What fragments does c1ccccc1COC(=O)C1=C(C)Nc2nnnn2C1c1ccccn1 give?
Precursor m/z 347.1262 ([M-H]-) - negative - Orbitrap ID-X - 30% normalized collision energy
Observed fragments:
# Tall (30-100%)
107.0496 [C7H7O-] 156.0446 [C10H6NO-] 183.0554 [C11H7N2O-]
# Medium (5-30%)
156.0684 [C10H8N2-] 200.0581 211.0616 [C11H7N4O-] 241.0834 [C11H9N6O-] 291.1129 347.1252 [C18H15N6O2-]
# Short (0-5%)
155.0608 [C10H7N2-] 157.0399 173.0473 173.0710 [C10H9N2O-] 185.0711 [C11H9N2O-] 201.0662 [C11H9N2O2-] 213.0772 264.1017 [C17H14NO2-]
